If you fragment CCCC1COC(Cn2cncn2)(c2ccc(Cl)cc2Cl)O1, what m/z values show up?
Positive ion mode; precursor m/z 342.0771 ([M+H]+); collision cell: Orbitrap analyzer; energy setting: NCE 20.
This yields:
69.070 (100) (C5H9+), 70.040 (11) (C2H4N3+), 158.976 (60) (C7H5Cl2+), 186.972 (6) (C8H5Cl2O+), 204.982 (19) (C8H7Cl2O2+)
342.078 (74) (C15H18Cl2N3O2+)
